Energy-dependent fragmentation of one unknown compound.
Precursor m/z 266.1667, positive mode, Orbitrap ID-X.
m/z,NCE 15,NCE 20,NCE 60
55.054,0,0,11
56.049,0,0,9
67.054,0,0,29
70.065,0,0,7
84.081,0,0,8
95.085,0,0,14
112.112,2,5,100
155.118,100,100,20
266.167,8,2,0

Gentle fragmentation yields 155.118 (C8H15N2O+) as the main ion, while stronger fragmentation makes 112.112 (C7H14N+) the main ion.
Adduct	[M+H]+
Fragments	155.118 C8H15N2O+, 112.112 C7H14N+, 95.085 C7H11+, 67.054 C5H7+, 55.054 C4H7+
Formula	C14H20FN3O
Smiles	NCCC1CCN(C(=O)Nc2cccc(F)c2)CC1
Name	4-(2-aminoethyl)-N-(3-fluorophenyl)piperidine-1-carboxamide
